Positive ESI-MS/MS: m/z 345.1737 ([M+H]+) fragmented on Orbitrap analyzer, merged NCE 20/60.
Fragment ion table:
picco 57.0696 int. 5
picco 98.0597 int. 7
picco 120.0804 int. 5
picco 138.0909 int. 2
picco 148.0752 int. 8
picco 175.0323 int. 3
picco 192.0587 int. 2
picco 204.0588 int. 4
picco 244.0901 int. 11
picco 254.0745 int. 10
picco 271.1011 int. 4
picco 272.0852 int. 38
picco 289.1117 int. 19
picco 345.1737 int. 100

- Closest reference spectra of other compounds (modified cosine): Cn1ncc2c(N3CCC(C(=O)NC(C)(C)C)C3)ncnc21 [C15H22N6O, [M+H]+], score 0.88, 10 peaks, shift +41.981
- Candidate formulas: C10H28N6O3S2 (0.0 ppm), C17H26ClFN2O2 (-0.8 ppm), C15H22F2N4O3 (+1.2 ppm), C18H24N4OS (-1.9 ppm), C12H29ClN4O3S (+4.5 ppm); 25 CHNOPSFCl formulas within 5 ppm
- Assigned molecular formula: C18H24N4OS
- Proposed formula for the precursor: C18H25N4OS+
- Fragment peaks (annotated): 289.1117 C14H17N4OS+, 272.0852 C14H14N3OS+, 254.0745 C14H12N3S+, 244.0901 C13H14N3S+, 204.0588 C10H10N3S+, 120.0804 C8H10N+, 98.0597 C5H8NO+, 57.0696 C4H9+
- Key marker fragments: 57.0696 = butyl cation
- Deduced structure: CC(C)(C)NC(=O)C1CCN(c2ncnc3sc4c(c23)CCC4)C1
